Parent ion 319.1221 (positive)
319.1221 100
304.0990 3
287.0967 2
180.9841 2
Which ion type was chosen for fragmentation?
[M+H]+
Which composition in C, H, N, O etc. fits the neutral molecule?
C15H18N4O2S
Key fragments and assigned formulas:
304.0990 C14H16N4O2S+
Assigned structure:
n1c(SC)ncc(C)c1Nc1cc(NC(C)=O)ccc1OC
Which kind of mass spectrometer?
Orbitrap ID-X
Collision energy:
NCE 20%
